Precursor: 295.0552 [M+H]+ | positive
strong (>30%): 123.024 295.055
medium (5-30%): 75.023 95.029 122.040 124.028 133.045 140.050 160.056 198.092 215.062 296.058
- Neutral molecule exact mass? 294.0474
- Elemental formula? C13H11FN2O3S
- Any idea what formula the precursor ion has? C13H12FN2O3S+
- Functional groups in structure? amide; sulfone; benzene ring; pyridine; aryl fluoride
- Tentative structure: CS(=O)(=O)c1ccc(NC(=O)c2ccccc2F)cn1
- Instrument: Bruker timsTOF Pro 2
- Energy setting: 20/40/60 eV combined
- CCS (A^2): 165.3
